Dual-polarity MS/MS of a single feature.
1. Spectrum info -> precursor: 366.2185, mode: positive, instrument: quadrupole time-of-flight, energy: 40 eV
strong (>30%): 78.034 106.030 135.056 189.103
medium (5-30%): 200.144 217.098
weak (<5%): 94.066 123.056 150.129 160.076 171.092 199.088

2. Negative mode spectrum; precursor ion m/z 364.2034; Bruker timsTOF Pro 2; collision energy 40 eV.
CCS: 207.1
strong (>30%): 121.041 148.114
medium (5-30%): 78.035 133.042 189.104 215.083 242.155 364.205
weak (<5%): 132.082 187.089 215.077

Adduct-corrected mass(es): 365.2112 from 366.2185 as [M+H]+, 365.2107 from 364.2034 as [M-H]-.
Neutral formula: C22H27N3O2. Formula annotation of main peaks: from the [M-H]- precursor, 242.155 C16H20NO-; 189.104 C11H13N2O-; 148.114 C10H14N-; 133.042 C7H5N2O-; 121.041 C6H5N2O-. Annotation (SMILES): C(=O)(c1ccccn1)N1CCC(C(=O)Nc2ccc(C(C)(C)C)cc2)CC1.
